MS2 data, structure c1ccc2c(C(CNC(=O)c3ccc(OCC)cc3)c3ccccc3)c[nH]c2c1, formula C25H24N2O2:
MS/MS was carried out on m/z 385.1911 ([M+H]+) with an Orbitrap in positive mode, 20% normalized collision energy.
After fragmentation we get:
faint (≤ 5 %) | 166.0864 [C9H12NO2+]
moderate (5–30 %) | 268.1332 [C17H18NO2+]
intense (> 30 %) | 149.0598 [C9H9O2+],220.1122 [C16H14N+]
